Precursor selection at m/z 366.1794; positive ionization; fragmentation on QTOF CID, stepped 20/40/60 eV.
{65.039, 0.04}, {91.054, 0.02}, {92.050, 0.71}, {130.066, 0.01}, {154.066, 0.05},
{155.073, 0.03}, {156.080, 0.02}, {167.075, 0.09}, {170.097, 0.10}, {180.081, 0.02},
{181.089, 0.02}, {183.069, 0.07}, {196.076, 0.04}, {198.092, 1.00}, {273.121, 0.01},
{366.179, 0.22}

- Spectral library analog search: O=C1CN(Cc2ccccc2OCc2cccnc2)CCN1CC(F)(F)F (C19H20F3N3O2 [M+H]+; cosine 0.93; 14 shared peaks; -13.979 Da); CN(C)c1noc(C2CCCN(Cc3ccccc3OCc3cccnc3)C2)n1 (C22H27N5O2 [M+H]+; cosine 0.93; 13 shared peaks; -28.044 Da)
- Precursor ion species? [M+H]+
- Formula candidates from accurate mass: C19H22F3N3O (+1.7 ppm), C13H24F5N3O3 (-4.5 ppm), C18H30Cl2FNO (+9.0 ppm), C9H26ClF2N9S (+9.0 ppm); 59 CHNOPSFCl formulas within 10 ppm
- From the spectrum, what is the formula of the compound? C19H22F3N3O
- Which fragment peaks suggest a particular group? 91.054 = benzyl/tropylium
- Resolved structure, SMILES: FC(F)(F)CN1CCC(NCc2ccccc2OCc2cccnc2)C1
